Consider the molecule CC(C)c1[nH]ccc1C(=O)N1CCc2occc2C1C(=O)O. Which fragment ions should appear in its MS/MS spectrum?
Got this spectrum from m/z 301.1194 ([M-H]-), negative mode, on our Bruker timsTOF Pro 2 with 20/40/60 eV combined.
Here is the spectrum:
257.1297 100 C15H17N2O2-
166.0511 82 C8H8NO3-
108.0819 47 C7H10N-
122.0612 12 C7H8NO-
301.1199 6 C16H17N2O4-
151.0879 6 C8H11N2O-
Ion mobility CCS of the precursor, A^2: 181.2
